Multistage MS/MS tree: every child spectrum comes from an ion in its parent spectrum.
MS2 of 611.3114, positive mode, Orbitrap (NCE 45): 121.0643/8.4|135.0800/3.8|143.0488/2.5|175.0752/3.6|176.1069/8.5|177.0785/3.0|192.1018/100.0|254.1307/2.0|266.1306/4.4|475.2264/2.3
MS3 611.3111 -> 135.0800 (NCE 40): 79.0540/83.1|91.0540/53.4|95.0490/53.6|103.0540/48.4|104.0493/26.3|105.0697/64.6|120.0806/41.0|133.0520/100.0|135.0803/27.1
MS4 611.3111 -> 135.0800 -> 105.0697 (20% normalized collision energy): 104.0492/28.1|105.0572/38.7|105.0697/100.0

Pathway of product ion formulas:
C37H43N2O6+ -(C28H32N2O5)-> C9H11O+ -(CH2O)-> C8H9+
adduct: [M+H]+
formula: C37H42N2O6
smiles: COc1ccc(CC2c3cc(Oc4cc(CC5c6cc(O)c(OC)cc6CCN5C)ccc4O)c(OC)cc3CCN2C)cc1
name: Isoliensinine
main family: Nelumbonaceae
